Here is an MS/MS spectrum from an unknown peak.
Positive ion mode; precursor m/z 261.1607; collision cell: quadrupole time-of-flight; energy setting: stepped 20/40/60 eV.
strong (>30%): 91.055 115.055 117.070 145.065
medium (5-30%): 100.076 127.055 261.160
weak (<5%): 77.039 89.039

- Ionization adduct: [M+H]+
- Write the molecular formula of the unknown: C15H20N2O2
- Proposed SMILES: C#CCOc1ccccc1CNC(=O)N(C)C(C)C
- What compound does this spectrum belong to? 3-methyl-1-{[2-(prop-2-yn-1-yloxy)phenyl]methyl}-3-(propan-2-yl)urea
